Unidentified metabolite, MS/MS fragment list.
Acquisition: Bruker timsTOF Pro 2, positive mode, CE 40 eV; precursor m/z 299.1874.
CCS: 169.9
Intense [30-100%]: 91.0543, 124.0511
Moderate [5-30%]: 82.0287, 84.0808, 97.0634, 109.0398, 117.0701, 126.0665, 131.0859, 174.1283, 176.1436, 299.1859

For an [M+H-H2O]+ ion, the uncharged species has mass 299.1874 + 17.0033 = 316.1907 Da.
Even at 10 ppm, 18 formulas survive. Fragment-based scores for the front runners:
C14H25FN4O3 -1.2 ppm, 100%
C17H24N4O2 +2.4 ppm, 100%
C14H28N4O2S -8.3 ppm, 100%
Equal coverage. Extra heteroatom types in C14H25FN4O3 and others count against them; C17H24N4O2 stands (+2.4 ppm, RDBE 8).
Interpretation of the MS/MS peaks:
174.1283 C12H16N+, loss of C5H7N3O
124.0511 C5H6N3O+, loss of C12H17N
91.0543 C7H7+, loss of C10H16N4O
84.0808 C5H10N+, loss of C12H13N3O
82.0287 C4H4NO+, loss of C13H19N3
It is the C17H24N4O2 compound drawn as Cc1ccc(C(=O)N2CCN(CCN3CCNC3=O)CC2)cc1.
